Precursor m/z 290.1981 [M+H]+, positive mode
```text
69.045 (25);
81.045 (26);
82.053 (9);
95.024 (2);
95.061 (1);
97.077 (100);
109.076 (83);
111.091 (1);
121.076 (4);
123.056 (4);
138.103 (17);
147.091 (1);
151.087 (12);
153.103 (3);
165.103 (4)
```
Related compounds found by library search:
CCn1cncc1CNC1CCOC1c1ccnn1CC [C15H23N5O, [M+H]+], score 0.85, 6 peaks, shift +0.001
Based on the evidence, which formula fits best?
C15H23N5O
Precursor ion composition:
C15H24N5O+
Main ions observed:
109.076 C6H9N2+; 97.077 C5H9N2+; 81.045 C4H5N2+
What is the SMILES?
CCn1cncc1CNCC1CCCOC1c1cn[nH]c1
Which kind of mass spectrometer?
Bruker timsTOF Pro 2
Energy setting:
40 eV
CCS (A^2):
168.5
